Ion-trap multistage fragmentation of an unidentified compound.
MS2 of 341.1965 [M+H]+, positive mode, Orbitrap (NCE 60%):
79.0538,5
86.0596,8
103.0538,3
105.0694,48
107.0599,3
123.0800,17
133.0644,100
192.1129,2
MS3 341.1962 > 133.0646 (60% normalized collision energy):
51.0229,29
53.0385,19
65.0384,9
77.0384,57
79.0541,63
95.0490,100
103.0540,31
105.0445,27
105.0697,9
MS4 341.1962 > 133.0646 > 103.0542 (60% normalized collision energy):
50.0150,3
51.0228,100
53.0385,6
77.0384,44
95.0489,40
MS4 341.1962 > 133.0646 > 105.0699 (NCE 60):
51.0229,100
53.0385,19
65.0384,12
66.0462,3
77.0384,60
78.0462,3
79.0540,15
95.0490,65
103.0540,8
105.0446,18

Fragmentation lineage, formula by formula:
C19H25N4O2+ -(C10H16N4O)-> C9H9O+ -(CH2O)-> C8H7+
C19H25N4O2+ -(C10H16N4O)-> C9H9O+ -(CO)-> C8H9+
Formula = C19H24N4O2
Smiles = c1(C)cc(N2CCOCC2)nc(CNC(=O)c2cc(C)ccc2C)n1
